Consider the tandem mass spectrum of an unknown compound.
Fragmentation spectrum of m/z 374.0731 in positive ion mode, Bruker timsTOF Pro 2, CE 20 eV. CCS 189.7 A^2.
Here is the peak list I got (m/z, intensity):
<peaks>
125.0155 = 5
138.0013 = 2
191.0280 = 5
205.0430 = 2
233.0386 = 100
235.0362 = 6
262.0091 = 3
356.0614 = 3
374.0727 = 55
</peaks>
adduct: [M+H]+
formula: C18H16ClN3O2S
groups: amide; thioether; benzene ring; pyridine; aryl chloride
name: N-[(3-chlorophenyl)methyl]-2-{[(5-methyl-1,2-oxazol-3-yl)methyl]sulfanyl}pyridine-3-carboxamide
smiles: Cc1cc(CSc2ncccc2C(=O)NCc2cccc(Cl)c2)no1
